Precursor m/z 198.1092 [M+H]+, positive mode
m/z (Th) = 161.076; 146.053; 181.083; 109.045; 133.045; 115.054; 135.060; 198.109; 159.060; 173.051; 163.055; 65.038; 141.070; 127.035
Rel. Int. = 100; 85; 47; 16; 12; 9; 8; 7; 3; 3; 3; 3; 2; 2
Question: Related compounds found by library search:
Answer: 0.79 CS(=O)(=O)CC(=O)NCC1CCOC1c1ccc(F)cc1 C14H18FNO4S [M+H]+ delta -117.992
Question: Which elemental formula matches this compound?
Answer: C11H13F2N
Question: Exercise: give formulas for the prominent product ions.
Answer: 181.083 C11H11F2+, 161.076 C11H10F+, 146.053 C10H7F+, 109.045 C7H6F+
Question: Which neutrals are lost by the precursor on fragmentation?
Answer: H3N (ammonia) to 181.083
Question: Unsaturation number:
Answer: 5
Question: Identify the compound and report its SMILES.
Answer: NCC(=CF)CCc1ccc(F)cc1
Question: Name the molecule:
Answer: Mofegiline
Question: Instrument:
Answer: Orbitrap ID-X
Question: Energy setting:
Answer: merged NCE 15/20/60
